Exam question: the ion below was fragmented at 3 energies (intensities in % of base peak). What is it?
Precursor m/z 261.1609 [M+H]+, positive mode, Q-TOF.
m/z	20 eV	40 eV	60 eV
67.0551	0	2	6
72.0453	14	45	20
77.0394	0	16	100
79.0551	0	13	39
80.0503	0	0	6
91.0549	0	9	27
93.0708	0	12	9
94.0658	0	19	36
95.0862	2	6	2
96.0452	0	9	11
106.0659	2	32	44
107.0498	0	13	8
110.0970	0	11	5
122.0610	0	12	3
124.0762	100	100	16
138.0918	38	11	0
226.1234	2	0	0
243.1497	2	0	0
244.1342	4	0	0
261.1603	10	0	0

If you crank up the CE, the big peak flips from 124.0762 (C7H10NO+) to 77.0394 (C6H5+).
Which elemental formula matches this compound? C15H20N2O2
Putative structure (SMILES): Cc1ccc(O)c(NC(=O)C2C3CCC(C3)C2N)c1
